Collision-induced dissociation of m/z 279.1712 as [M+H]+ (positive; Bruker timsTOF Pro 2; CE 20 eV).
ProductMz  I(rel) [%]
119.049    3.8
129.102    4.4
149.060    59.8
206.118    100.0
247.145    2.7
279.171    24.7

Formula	C15H22N2O3
Smiles	CCNC(=O)CN(CC)Cc1cccc(C(=O)OC)c1
